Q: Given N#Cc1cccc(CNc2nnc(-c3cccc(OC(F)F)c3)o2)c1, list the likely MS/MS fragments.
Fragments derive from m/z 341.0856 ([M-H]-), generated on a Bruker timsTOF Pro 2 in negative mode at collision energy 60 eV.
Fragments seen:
large (>30%): 102.035 [C7H4N-] | medium (5-30%): 156.054 118.030 156.059 | small (<5%): 127.029 [C8H3N2-] 156.068
CCS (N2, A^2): 184.2
